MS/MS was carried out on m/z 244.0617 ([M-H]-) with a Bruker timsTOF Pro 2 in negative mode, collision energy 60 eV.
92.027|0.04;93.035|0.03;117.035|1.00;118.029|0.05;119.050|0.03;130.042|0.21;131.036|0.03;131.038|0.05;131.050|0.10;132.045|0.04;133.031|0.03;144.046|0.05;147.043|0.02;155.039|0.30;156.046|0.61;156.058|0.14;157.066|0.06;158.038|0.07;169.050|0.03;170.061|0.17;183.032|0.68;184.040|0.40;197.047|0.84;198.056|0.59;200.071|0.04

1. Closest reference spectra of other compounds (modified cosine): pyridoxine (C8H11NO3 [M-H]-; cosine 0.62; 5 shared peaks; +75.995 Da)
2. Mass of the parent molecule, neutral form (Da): 245.0688
3. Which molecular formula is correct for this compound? C13H11NO4
4. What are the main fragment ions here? 198.056 C12H8NO2-; 197.047 C12H7NO2-; 184.040 C11H6NO2-; 183.032 C11H5NO2-; 156.046 C10H6NO-
5. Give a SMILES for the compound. Cc1[nH]c(=O)c(C(=O)O)cc1-c1ccc(O)cc1
